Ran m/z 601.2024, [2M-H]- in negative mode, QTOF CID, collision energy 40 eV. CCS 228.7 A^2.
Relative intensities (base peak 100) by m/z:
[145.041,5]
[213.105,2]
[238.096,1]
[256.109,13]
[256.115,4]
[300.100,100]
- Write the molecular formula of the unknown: C15H15N3O4
- Which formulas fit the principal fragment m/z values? 300.100 C15H14N3O4-; 256.109 C14H14N3O2-; 145.041 C8H5N2O-
- In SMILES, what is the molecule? O=C(O)C1CCCCN1C(=O)c1n[nH]c(=O)c2ccccc12
